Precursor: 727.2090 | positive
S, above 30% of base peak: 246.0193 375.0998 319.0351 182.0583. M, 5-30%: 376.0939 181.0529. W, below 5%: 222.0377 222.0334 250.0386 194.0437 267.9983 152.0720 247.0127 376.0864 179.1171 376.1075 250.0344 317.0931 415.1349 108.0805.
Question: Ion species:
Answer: [2M+Na]+
Question: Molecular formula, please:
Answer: C16H20N2O5S
Question: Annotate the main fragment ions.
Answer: 246.0193 C10H9NNaO3S+, 182.0583 C10H9NNaO+
Question: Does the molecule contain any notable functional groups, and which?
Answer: carboxylic acid; methoxy; sulfonamide; benzene ring; pyridine
Question: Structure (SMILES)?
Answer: O=S(=O)(c1ccc(OC)c2cccnc12)N(CC(=O)O)C(C)CC
Question: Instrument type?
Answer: Bruker timsTOF Pro 2
Question: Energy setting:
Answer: 60 eV
Question: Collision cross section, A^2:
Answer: 261.5
